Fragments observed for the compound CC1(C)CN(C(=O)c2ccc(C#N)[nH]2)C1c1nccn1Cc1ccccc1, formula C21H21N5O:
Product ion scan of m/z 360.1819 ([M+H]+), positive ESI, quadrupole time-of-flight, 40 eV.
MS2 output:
strong: 91.0546; 213.1393 | medium: 122.0842 | weak: 119.0244; 135.0920
CCS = 192.6
